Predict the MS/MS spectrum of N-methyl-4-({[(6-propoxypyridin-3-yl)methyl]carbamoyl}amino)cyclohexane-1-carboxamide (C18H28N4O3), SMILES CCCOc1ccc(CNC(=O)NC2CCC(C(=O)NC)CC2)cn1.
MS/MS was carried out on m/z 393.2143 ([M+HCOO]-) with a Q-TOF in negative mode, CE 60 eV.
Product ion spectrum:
strong (>30%): 155.1182 [C8H15N2O-] 124.0759 [C7H10NO-]
medium (5-30%): 146.0340 [C7H4N3O-]
